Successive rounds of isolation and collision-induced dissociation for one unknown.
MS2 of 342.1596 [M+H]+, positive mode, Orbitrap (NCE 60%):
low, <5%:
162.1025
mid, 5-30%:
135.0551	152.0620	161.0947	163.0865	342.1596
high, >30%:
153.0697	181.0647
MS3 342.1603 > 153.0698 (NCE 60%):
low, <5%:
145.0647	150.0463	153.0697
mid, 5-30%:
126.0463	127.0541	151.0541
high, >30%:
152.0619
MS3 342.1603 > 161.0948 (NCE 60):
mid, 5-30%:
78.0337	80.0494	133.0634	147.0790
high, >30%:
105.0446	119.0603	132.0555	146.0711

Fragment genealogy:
C22H20N3O+ -(C10H11N3O)-> C12H9+
C22H20N3O+ -(C13H9O)-> C9H11N3+
1. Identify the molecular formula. C22H19N3O
2. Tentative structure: CCn1cnc2cc(NC(=O)c3ccccc3-c3ccccc3)ccc21
